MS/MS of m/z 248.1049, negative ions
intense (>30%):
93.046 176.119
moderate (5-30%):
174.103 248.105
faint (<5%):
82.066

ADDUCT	[M-H]-
NEUTRAL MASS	249.1113
FORMULA	C12H15N3O3
FRAGMENTS	176.119 C10H14N3-; 174.103 C10H12N3-; 93.046 C5H5N2-
SMILES	Cc1nccc(C(=O)N2CCCCC2C(=O)O)n1
INSTRUMENT	Bruker timsTOF Pro 2
COLLISION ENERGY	20/40/60 eV combined
CCS	159.7
